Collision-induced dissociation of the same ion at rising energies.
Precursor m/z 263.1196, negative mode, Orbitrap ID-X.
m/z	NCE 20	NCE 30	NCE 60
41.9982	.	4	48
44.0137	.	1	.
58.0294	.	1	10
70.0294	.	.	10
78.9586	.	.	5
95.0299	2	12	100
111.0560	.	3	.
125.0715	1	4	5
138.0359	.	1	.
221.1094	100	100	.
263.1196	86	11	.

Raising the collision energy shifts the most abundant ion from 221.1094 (C12H14FN2O-) to 95.0299 (C6H4F-).
Adduct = [M-H]-
Formula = C14H17FN2O2
Smiles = CC(=O)N1CCC(NC(=O)c2ccc(F)cc2)CC1
